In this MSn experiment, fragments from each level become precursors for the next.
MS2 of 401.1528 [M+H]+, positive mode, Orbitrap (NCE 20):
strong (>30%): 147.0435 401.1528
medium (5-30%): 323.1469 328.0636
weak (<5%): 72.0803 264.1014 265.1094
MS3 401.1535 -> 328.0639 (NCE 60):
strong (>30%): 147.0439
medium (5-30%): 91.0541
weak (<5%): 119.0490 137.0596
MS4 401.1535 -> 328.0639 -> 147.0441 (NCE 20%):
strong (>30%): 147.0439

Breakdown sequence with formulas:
C21H25N2O4S+ -(C4H11N)-> C17H14NO4S+ -(C8H7NO2S)-> C9H7O2+
{"formula": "C21H24N2O4S", "smiles": "CCN(CC)S(=O)(=O)c1ccc2c(c1)CCN2C(=O)c1ccc2c(c1)CCO2"}
